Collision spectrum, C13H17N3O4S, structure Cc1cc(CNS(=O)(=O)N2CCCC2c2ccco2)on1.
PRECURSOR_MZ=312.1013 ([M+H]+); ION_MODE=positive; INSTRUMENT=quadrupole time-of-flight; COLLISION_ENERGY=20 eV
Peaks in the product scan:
strong (>30%): 121.0652 [C8H9O+]
medium (5-30%): 91.0546 [C7H7+] 93.0704 [C7H9+] 103.0547 [C8H7+] 107.0497 [C7H7O+] 113.0714 [C5H9N2O+] 136.0760 [C8H10NO+] 204.0442 [C6H10N3O3S+] 244.0756 [C9H14N3O3S+]
weak (<5%): 77.0393 [C6H5+] 79.0546 [C6H7+] 109.0653 [C7H9O+] 111.0559 [C5H7N2O+] 175.0176 200.0380 [C8H10NO3S+] 312.1020 [C13H18N3O4S+]
Collision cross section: 159.7
